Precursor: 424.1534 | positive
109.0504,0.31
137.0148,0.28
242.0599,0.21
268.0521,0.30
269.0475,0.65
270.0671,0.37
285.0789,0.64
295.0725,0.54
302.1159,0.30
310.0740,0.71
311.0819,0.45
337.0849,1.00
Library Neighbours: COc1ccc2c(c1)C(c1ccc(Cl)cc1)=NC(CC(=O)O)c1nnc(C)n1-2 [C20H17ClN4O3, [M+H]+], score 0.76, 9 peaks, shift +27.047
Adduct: [M+H]+
Neutral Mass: 423.1462
Formula: C22H22ClN5O2
Fragments: 337.0849 C18H14ClN4O+; 310.0740 C17H13ClN3O+; 302.1159 C15H17ClN5+; 285.0789 C16H14ClN2O+; 270.0671 C16H13ClNO+; 268.0521 C16H11ClNO+
Class: Benzodiazepines / 1,4-benzodiazepines
Smiles: c1cc(Cl)ccc1C1=NC(CC(=O)NCC)c2nnc(C)n2-c2ccc(OC)cc21
Instrument: Orbitrap ID-X
Collision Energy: 60% (normalized)
